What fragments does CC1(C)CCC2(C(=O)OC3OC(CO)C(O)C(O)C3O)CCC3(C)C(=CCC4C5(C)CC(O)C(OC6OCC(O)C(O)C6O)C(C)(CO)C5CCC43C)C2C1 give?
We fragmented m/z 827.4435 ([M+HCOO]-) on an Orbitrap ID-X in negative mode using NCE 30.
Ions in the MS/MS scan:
- tall (>30%): 619.3828 [C35H55O9-]
- medium (5-30%): 89.0243 [C3H5O3-]	101.0243 [C4H5O3-]	113.0241 [C5H5O3-]
